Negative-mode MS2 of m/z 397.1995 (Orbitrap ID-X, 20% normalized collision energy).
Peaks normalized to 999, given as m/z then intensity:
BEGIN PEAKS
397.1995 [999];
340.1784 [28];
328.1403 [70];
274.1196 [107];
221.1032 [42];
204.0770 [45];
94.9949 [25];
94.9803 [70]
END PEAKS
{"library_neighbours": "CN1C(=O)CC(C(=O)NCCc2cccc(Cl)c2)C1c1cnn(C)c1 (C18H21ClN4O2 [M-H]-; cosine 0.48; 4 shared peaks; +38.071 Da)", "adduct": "[M-H]-", "formula": "C20H26N6O3", "fragments": "274.1196 C14H16N3O3-; 221.1032 C10H13N4O2-; 204.0770 C10H10N3O2-", "groups": "amide, lactam, pyridine, morpholine, imidazole", "smiles": "c1cnc(C2C(C(=O)NCc3cccnc3N3CCOCC3)CC(=O)N2C)n1C"}
